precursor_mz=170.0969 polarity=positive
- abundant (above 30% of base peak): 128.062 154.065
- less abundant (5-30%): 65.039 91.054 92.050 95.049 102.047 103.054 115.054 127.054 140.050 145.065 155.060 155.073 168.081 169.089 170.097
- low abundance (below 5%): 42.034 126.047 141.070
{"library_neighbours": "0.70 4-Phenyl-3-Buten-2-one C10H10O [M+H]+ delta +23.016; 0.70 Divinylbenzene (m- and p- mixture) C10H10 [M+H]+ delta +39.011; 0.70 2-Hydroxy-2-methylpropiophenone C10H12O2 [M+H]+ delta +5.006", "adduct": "[M]+", "formula": "C12H12N+", "smiles": "C[n+]1ccc(-c2ccccc2)cc1", "name": "Cyperquat", "instrument": "Orbitrap ID-X", "collision_energy": "NCE 75"}
